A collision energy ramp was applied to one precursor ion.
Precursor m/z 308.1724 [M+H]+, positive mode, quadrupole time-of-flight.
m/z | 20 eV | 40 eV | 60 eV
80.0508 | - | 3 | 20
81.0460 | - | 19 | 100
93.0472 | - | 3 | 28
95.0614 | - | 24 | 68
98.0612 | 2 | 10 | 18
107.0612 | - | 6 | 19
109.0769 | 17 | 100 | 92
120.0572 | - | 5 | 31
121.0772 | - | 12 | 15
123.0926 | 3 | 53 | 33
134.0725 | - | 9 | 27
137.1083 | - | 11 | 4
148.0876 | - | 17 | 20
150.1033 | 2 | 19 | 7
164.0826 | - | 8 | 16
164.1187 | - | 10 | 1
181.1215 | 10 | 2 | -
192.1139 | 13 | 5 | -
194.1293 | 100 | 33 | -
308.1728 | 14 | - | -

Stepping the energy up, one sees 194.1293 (C10H16N3O+) lose its lead to 81.0460 (C4H5N2+).
Formula	C14H21N5O3
Smiles	CCn1cc(C2CN(Cc3nc(COC)no3)CCO2)cn1
